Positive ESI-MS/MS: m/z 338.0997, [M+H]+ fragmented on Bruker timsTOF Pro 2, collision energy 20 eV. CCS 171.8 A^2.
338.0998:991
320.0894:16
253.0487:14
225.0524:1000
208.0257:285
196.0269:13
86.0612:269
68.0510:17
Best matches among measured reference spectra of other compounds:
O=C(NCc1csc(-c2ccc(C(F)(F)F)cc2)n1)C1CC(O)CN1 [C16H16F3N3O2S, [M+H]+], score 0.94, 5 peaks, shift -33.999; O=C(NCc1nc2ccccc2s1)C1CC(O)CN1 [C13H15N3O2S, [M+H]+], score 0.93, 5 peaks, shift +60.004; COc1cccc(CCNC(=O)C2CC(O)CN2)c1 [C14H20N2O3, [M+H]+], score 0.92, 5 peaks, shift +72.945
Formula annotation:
C15H19N3O2S2
What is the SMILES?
Cc1nc(-c2ccc(CCNC(=O)C3CC(O)CN3)s2)cs1
